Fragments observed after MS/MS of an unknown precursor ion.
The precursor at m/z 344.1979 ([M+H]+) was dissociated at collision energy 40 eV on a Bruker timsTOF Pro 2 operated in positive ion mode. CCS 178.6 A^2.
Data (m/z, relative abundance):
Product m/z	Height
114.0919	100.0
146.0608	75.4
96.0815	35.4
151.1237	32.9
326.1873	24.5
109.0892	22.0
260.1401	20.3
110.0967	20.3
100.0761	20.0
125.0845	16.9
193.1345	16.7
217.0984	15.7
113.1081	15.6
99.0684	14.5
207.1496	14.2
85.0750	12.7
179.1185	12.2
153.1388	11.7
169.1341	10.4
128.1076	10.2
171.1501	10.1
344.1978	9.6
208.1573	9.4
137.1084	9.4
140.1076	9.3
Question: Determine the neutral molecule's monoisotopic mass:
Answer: 343.1896
Question: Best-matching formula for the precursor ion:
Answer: C19H26N3O3+
Question: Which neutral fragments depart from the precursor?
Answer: H2O (water) to 326.1873
Question: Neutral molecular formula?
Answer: C19H25N3O3
Question: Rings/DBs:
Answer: 9
Question: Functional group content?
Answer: amide, alcohol, tertiary amine, nitrile, benzene ring, piperazine
Question: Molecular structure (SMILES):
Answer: CC(Oc1ccccc1C#N)C(=O)N1CCN(C2CCCC2O)CC1
